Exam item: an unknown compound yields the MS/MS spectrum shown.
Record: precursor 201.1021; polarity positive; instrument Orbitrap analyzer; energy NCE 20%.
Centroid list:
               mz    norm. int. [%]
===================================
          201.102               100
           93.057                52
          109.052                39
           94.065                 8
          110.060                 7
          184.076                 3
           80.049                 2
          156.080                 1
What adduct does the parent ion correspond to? [M+H]+. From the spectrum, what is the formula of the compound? C12H12N2O. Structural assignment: c1(O)ccccc1NCc1ccccn1.
